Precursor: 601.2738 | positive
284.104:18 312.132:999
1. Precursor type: [2M+Na]+
2. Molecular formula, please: C15H19N3O3
3. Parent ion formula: C30H38N6NaO6+
4. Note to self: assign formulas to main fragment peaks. 312.132 C15H19N3NaO3+
5. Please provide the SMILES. CCOc1nc2ccc(C(=O)NCC3CCCO3)cc2[nH]1
6. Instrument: Bruker timsTOF Pro 2
7. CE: 40 eV
8. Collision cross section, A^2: 243.7
